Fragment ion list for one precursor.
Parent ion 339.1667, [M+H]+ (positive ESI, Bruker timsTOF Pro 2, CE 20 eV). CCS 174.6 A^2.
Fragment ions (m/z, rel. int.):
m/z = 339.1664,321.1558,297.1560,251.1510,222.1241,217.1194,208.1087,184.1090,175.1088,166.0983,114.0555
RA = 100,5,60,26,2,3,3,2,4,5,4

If [M+H]+ is correct, the neutral compound is 339.1667 - 1.0073 = 338.1594 Da.
Mass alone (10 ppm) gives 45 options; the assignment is C15H22N4O5, error +1.2 ppm, RDBE 7.
Fragment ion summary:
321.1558 C15H21N4O4+, loss of water (H2O)
297.1560 C13H21N4O4+, loss of ketene (C2H2O)
251.1510 C12H19N4O2+, loss of C3H4O3
217.1194 C9H17N2O4+, loss of C6H6N2O
175.1088 C7H15N2O3+, loss of C8H8N2O2
166.0983 C8H12N3O+, loss of C7H11NO4
114.0555 C5H8NO2+, loss of C10H15N3O3
Give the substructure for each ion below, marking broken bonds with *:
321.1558 *C(=O)CN(CC1CN(C(=O)Cn2cc(C)cn2)CCO1)C(C)=O
297.1560 *N(CC(=O)O)CC1CN(C(=O)Cn2cc(C)cn2)CCO1
251.1510 *CN(*)CC1CN(C(=O)Cn2cc(C)cn2)CCO1
217.1194 *N1CCOC(CN(CC(=O)O)C(C)=O)C1
Everything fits 2-[N-({4-[2-(4-methyl-1H-pyrazol-1-yl)acetyl]morpholin-2-yl}methyl)acetamido]acetic acid, C15H22N4O5, SMILES CC(=O)N(CC(=O)O)CC1CN(C(=O)Cn2cc(C)cn2)CCO1.
Alternative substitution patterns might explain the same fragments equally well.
